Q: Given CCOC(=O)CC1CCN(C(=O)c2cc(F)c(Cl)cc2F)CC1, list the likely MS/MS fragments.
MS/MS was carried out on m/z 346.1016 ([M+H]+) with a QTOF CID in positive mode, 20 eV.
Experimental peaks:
Peak m/z | I(rel)
:-: | :-:
83.0499 | 12
174.9762 | 47
256.0340 | 44
300.0605 | 66
346.1025 | 100
CCS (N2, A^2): 181.4
